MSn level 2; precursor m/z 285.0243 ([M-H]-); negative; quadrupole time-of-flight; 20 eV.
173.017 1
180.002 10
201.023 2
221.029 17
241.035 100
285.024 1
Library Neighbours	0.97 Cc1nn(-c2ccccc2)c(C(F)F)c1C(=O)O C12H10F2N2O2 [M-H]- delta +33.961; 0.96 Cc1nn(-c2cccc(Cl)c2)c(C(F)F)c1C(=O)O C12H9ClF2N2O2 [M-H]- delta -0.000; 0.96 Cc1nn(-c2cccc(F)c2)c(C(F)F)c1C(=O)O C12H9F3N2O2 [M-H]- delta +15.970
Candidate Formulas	C12H9ClF2N2O2 (-1.7 ppm), C10H14ClF2O3P (-7.5 ppm), C8H5ClF2N8 (+7.7 ppm), C5H11F4N2O5P (-9.1 ppm), C9H13Cl2FN2O3 (+10.0 ppm); 51 CHNOPSFCl formulas within 10 ppm
Formula	C12H9ClF2N2O2
Neutral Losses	CO2 (carbon dioxide) to 241.035
Rdbe	8
Smiles	Cc1nn(-c2ccccc2Cl)c(C(F)F)c1C(=O)O
